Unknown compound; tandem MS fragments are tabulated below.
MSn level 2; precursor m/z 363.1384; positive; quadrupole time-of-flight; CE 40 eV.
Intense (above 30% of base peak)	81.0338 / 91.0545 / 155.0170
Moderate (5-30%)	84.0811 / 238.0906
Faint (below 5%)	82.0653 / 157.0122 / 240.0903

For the [M+H]+ case the neutral comes to 363.1384 - 1.0073 = 362.1311 Da.
Accurate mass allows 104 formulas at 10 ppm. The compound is C18H22N2O4S (+3.0 ppm, 9 rings plus double bonds).
Consistent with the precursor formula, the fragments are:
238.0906 C12H16NO2S+, loss of C6H7NO2
155.0170 C7H7O2S+, loss of C11H16N2O2
91.0545 C7H7+, loss of C11H16N2O4S
84.0811 C5H10N+, loss of C13H13NO4S; tetrahydropyridinium (piperidine type)
81.0338 C5H5O+, loss of C13H18N2O3S
Annotated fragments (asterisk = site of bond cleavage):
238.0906 *C1CCCCN1S(=O)(=O)c1ccc(C)cc1
155.0170 *S(=O)(=O)c1ccc(C)cc1
91.0545 *c1ccc(C)cc1
84.0811 *C1CCCCN1*
Compound: c1cc(S(=O)(=O)N2CCCCC2C(=O)NCc2ccco2)ccc1C; Formula: C18H22N2O4S
